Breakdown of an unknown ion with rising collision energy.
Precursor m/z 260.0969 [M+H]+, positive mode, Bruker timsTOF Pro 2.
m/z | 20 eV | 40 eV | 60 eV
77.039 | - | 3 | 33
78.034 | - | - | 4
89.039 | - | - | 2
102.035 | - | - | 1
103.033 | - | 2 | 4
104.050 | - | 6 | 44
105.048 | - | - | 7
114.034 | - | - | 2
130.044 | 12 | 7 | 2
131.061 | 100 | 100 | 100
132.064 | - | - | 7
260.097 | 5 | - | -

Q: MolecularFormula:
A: C12H13N5S
Q: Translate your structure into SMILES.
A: CCc1nsc(NCc2ccc3[nH]cnc3c2)n1
